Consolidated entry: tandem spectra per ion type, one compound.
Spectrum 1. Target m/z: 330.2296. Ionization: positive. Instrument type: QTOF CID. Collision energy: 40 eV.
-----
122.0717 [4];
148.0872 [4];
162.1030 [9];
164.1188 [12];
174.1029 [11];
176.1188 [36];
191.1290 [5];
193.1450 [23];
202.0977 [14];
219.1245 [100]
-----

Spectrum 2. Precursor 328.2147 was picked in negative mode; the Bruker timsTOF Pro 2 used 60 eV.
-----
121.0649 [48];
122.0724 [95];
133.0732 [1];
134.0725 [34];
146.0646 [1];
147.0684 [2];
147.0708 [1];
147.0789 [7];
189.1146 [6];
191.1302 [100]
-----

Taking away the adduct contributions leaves 329.2223 from 330.2296 as [M+H]+; 329.2220 from 328.2147 as [M-H]-.
What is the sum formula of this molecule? C18H27N5O. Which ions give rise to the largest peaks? from the [M+H]+ precursor, 219.1245 C11H15N4O+, 202.0977 C11H12N3O+, 193.1450 C10H17N4+, 176.1188 C10H14N3+, 164.1188 C9H14N3+. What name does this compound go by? N-[(cyclohex-3-en-1-yl)methyl]-3-(5-cyclopropyl-1H-1,2,4-triazol-3-yl)piperidine-1-carboxamide. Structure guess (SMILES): C1CC=CCC1CNC(=O)N1CCCC(c2n[nH]c(C3CC3)n2)C1.
